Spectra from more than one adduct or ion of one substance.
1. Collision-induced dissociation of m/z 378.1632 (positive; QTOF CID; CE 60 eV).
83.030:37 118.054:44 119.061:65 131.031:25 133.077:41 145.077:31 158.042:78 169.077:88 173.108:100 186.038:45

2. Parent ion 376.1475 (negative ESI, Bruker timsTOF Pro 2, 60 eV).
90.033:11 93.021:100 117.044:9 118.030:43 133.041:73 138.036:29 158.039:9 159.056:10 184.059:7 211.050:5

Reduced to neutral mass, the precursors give 377.1559 from 378.1632 as [M+H]+; 377.1548 from 376.1475 as [M-H]-.
FORMULA: C19H21F2N3O3
FRAGMENTS: from the [M+H]+ precursor, 186.038 C8H6F2NO2+; 158.042 C7H6F2NO+; 83.030 C2H5F2O+
NAME: 2-(2,2-difluoroethoxy)-N-[2-(4-hydroxypiperidin-1-yl)phenyl]pyridine-4-carboxamide
SMILES: O=C(Nc1ccccc1N1CCC(O)CC1)c1ccnc(OCC(F)F)c1
